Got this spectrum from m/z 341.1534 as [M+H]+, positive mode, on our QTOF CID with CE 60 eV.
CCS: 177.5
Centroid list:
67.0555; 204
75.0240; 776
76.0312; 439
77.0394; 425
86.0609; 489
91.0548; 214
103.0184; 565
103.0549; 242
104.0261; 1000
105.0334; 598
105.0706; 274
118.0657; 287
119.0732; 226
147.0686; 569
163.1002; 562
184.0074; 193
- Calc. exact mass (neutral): 340.1457
- Which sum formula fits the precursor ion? C16H25N2O4S+
- What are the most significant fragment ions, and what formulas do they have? 163.1002 C10H13NO+, 147.0686 C9H9NO+, 105.0334 C7H5O+, 104.0261 C7H4O+, 103.0184 C7H3O+, 86.0609 C4H8NO+, 76.0312 C6H4+, 75.0240 C6H3+
- Looking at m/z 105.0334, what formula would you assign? C7H5O+
- Which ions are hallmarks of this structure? 105.0334 = benzoyl; 77.0394 = phenyl
- So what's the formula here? C16H24N2O4S
- Please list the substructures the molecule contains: amide; methoxy; sulfonamide; benzene ring
- Which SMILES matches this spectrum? CCN(C)C(=O)c1cccc(S(=O)(=O)NC2CCC2COC)c1
- What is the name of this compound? N-ethyl-3-{[(1R,2S)-2-(methoxymethyl)cyclobutyl]sulfamoyl}-N-methylbenzamide
